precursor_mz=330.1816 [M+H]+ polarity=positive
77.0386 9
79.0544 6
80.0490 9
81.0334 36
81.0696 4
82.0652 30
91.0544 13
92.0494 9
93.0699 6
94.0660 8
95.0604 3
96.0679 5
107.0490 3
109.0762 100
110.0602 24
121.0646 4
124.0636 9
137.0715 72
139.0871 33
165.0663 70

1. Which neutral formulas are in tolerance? C18H23N3O3 (+1.2 ppm), C13H26F3N3OS (-1.7 ppm), C18H23F4N (-7.1 ppm); 36 CHNOPSFCl formulas within 10 ppm
2. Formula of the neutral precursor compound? C18H23N3O3
3. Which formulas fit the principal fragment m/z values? 165.0663 C8H9N2O2+, 137.0715 C7H9N2O+, 109.0762 C6H9N2+
4. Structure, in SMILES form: Cc1ccn(C)c(=O)c1NC(=O)N1CCC(C)CC1c1ccco1
5. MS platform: Bruker timsTOF Pro 2
6. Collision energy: 60 eV
7. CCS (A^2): 176.1
